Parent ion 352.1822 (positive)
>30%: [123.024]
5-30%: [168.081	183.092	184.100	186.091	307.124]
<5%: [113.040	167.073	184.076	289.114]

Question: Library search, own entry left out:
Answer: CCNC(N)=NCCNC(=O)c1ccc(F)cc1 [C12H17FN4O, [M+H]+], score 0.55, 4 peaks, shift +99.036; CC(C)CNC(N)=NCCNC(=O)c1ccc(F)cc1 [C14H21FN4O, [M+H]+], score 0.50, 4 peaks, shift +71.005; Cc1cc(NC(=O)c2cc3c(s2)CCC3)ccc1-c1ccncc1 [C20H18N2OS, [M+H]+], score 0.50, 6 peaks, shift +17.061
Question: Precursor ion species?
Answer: [M+H]+
Question: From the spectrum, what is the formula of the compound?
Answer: C21H22FN3O
Question: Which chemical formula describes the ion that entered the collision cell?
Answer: C21H23FN3O+
Question: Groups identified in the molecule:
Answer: amide; tertiary amine; benzene ring; indole; aryl fluoride
Question: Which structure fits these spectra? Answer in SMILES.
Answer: CN(C)C1CCc2[nH]c3ccc(NC(=O)c4ccc(F)cc4)cc3c2C1
Question: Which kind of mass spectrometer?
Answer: Orbitrap ID-X
Question: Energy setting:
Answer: 60% (normalized)
